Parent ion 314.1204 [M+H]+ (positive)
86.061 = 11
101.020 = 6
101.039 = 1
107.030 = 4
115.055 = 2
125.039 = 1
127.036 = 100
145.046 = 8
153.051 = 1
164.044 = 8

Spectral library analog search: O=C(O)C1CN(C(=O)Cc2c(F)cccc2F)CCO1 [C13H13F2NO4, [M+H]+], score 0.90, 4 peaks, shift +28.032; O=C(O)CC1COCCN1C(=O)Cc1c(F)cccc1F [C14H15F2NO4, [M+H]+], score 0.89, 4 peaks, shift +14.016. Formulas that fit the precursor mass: C15H17F2NO4 (+1.8 ppm), C10H20FN3O5S (+7.5 ppm), C13H16F5NO2 (+9.6 ppm); 43 CHNOPSFCl formulas within 10 ppm. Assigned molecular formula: C15H17F2NO4. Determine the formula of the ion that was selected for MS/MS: C15H18F2NO4+. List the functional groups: carboxylic acid, amide, benzene ring, morpholine, aryl fluoride. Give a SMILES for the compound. O=C(O)C1CN(C(=O)CCCc2ccc(F)c(F)c2)CCO1. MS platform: Bruker timsTOF Pro 2. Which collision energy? 60 eV. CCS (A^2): 163.9.
